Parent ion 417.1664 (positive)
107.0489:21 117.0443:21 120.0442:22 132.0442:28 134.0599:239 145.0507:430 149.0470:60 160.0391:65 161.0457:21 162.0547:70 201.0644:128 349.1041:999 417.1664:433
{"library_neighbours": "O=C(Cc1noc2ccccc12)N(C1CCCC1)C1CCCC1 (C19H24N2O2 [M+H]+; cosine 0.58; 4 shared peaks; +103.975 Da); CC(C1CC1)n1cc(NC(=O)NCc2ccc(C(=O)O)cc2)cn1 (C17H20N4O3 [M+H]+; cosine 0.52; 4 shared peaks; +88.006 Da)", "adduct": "[M+H]+", "formula": "C22H20N6O3", "smiles": "O=C1COc2ccccc2N1Cc1nc(-c2ccc3c(c2)nnn3C2CCCC2)no1", "instrument": "Orbitrap ID-X", "collision_energy": "merged NCE 20/30/60"}
